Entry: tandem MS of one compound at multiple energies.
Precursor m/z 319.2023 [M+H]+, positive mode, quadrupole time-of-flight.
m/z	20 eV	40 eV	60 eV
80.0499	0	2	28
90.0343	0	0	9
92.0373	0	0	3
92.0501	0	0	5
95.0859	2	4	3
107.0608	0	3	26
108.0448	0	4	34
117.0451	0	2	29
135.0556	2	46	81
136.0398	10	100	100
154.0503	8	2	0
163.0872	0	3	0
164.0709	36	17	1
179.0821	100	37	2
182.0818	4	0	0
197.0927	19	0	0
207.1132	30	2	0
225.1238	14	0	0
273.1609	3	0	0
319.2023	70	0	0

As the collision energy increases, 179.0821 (C9H11N2O2+) gives way to 136.0398 (C7H6NO2+) as the dominant ion.
State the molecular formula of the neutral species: C18H26N2O3. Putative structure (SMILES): CCOc1nc(C)ccc1C(=O)N1CCOCC12CCCCC2.
